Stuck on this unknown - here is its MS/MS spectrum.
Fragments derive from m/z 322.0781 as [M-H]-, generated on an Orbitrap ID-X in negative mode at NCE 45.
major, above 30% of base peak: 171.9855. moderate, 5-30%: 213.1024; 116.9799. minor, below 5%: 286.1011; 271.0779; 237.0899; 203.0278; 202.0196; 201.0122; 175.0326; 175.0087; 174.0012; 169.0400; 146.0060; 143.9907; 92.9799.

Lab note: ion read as [M-H]-, so M = 322.0781 + 1.0073 = 323.0854 Da.
Mass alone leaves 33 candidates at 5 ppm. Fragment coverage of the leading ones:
C13H14FN5O2S +0.5 ppm, 95%
C14H18N3O2PS -1.1 ppm, 96%
C15H18ClN3OS -1.7 ppm, 99%
Annotation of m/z 286.1011 as C15H16N3OS- requires C15H18ClN3OS; C14H18N3O2PS cannot supply it.
Formula C15H18ClN3OS matches the most product ion signal (-1.7 ppm, 8 rings plus double bonds).
Given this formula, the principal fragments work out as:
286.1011 C15H16N3OS-, loss of hydrogen chloride (ClH)
203.0278 C10H7N2OS-, loss of C5H10ClN
174.0012 C9H4NOS-, loss of C6H13ClN2
171.9855 C9H2NOS-, loss of C6H15ClN2
143.9907 C8H2NS-, loss of C7H15ClN2O
Answer: C15H18ClN3OS, [nH]1cc(C(=O)N2CCCC(NC)C2)c(-c2ccc(Cl)s2)c1
